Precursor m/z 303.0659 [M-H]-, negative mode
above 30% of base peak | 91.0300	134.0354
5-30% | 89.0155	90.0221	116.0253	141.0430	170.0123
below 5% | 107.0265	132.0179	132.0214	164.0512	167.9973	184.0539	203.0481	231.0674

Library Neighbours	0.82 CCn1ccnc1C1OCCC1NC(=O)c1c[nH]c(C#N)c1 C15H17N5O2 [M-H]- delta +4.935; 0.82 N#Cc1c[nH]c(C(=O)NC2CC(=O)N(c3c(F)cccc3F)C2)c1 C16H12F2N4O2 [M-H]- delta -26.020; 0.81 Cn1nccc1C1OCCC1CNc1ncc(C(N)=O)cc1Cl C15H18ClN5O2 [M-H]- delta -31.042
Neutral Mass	304.0727
Candidate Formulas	C6H15Cl2FN8O (+0.6 ppm), C14H13ClN4O2 (+1.6 ppm), C14H15F3O2S (-4.3 ppm); 70 CHNOPSFCl formulas within 10 ppm
Formula	C14H13ClN4O2
Precursor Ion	C14H12ClN4O2-
Smiles	C(Nc1ncc(C(N)=O)cc1Cl)c1cccc(C(N)=O)c1
Instrument	Bruker timsTOF Pro 2
Collision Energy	60 eV
Ccs	171.0
